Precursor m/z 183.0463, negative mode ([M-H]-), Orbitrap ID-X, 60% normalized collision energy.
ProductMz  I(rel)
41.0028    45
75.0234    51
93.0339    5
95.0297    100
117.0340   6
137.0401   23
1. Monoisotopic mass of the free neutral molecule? 184.0536
2. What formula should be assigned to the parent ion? C9H8FO3-
3. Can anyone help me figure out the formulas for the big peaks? 137.0401 C8H6FO-, 117.0340 C8H5O-, 95.0297 C6H4F-, 75.0234 C6H3-, 41.0028 C2HO-
4. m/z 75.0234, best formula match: C6H3-
5. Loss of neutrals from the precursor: CH2O2 (formic acid (or H2O + CO)) to 137.0401
6. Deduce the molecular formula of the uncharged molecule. C9H9FO3
7. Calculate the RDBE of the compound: 5
8. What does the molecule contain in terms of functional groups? carboxylic acid, alcohol, benzene ring, aryl fluoride
9. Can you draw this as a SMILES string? CC(O)(C(=O)O)c1cccc(F)c1
10. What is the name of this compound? 2-(3-fluorophenyl)-2-hydroxypropanoic acid
